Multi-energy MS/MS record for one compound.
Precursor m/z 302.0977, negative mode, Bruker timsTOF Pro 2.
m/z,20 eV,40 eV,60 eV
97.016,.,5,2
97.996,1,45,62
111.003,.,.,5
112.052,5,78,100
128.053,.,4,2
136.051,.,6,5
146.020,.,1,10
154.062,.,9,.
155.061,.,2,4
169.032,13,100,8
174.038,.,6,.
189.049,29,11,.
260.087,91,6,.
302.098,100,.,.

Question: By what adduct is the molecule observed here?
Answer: [M-H]-
Question: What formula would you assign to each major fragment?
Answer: 260.087 C13H14N3OS-; 189.049 C10H9N2S-; 97.996 C3H2N2S-
Question: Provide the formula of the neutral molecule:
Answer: C15H17N3O2S
Question: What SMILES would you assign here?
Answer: CC(=O)N(C)CC(=O)Nc1nc(Cc2ccccc2)cs1
Question: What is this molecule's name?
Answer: N-(4-benzyl-1,3-thiazol-2-yl)-2-(N-methylacetamido)acetamide
